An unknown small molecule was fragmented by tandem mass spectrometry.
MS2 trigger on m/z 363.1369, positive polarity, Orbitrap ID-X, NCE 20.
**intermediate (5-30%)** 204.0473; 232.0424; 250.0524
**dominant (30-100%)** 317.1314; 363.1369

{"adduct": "[M+H]+", "neutral_mass": "362.1300", "neutral_losses": "CH2O2 (formic acid (or H2O + CO)) to 317.1314", "formula": "C18H22N2O4S", "groups": "carboxylic acid, amide, methoxy, benzene ring, thiazole", "smiles": "C(=O)(Cc1csc(-c2ccccc2OC)n1)NC(CC(C)C)C(=O)O"}
